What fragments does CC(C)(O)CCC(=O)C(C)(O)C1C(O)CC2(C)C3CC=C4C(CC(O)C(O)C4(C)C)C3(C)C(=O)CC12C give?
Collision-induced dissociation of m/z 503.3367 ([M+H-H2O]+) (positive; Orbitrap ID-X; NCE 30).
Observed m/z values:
major, above 30% of base peak: [113.0961,335.2219]
moderate, 5-30%: [69.0698,95.0855,123.0804,139.1118,141.0911,149.0962,151.1118,163.1119,167.1068,173.1327,177.1277,185.1173,243.1748,285.1855,317.2113,449.3045,467.3152,485.3257]
